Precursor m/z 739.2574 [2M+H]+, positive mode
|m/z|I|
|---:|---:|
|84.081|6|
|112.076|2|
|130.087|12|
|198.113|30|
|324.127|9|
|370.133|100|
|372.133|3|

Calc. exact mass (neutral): 369.1246. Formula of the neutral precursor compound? C17H23NO6S. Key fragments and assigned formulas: 370.133 C17H24NO6S+; 198.113 C10H16NO3+; 130.087 C6H12NO2+. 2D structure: OC(=O)C1(C)CCN(C(=O)CCCOc2ccc(S(C)(=O)=O)cc2)C1. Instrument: Bruker timsTOF Pro 2. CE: 20/40/60 eV combined. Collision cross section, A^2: 252.8.
